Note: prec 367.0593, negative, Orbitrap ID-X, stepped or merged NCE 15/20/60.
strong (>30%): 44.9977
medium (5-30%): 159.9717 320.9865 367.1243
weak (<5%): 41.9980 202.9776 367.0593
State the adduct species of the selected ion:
[M+HCOO]-
neutral_monoisotopic_mass:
322.0599
Which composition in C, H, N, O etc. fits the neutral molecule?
C12H13F3N2O3S
Ring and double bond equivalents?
6
Which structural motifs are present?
sulfonamide, pyridine, trifluoromethyl
Output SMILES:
n1ccc(OC2CN(S(=O)(=O)C3CC3)C2)cc1C(F)(F)F
